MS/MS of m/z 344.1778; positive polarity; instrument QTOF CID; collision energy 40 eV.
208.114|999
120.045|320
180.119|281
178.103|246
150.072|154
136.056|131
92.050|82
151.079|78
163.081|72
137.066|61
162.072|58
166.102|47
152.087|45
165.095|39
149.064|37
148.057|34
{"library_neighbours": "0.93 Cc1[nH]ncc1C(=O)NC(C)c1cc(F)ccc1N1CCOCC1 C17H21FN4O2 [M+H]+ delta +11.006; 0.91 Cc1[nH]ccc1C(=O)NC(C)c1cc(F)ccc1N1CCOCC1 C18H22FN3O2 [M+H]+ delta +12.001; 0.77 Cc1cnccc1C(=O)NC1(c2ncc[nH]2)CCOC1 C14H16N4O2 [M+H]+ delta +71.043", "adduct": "[M+H]+", "formula": "C19H22FN3O2", "fragments": "208.114 C12H15FNO+, 180.119 C11H15FN+, 178.103 C11H13FN+, 151.079 C9H10FN+, 150.072 C9H9FN+, 136.056 C8H7FN+, 120.045 C7H6NO+, 92.050 C6H6N+", "smiles": "Cc1cncc(C(=O)NC(C)c2cc(F)ccc2N2CCOCC2)c1"}
